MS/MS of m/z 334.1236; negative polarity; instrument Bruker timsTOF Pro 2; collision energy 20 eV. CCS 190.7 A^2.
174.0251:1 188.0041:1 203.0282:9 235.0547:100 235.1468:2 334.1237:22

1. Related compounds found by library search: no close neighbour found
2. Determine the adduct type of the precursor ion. [M-H]-
3. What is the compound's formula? C16H21N3O3S
4. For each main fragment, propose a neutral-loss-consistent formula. 235.0547 C11H11N2O2S-; 203.0282 C10H7N2OS-
5. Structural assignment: COc1ccc(-c2csc(NC(=O)NC(C)(C)C)n2)c(OC)c1
